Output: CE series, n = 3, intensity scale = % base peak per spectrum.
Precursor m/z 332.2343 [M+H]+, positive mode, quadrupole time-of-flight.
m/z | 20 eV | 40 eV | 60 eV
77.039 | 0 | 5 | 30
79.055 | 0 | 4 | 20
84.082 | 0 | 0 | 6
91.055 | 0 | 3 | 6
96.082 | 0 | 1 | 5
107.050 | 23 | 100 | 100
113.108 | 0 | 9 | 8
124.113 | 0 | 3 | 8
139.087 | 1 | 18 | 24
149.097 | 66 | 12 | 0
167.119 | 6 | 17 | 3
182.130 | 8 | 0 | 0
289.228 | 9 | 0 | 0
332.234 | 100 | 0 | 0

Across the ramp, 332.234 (C19H30N3O2+) is the base peak at the low end and 107.050 (C7H7O+) at the high end.
fragments	167.119 C9H15N2O+, 149.097 C10H13O+, 139.087 C7H11N2O+, 107.050 C7H7O+, 79.055 C6H7+, 77.039 C6H5+
formula	C19H29N3O2
smiles	CC(C)Oc1ccccc1CNC(=O)N1CCC(N2CCCC2)C1
